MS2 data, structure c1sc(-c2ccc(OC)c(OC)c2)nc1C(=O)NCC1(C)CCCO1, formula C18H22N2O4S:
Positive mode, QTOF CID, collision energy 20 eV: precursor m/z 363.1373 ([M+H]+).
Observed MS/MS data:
m/z;rel_int [%]
99.0807;25
248.0382;19
265.0647;87
267.0625;6
345.1277;3
363.1382;100
Ion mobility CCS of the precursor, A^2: 192.2
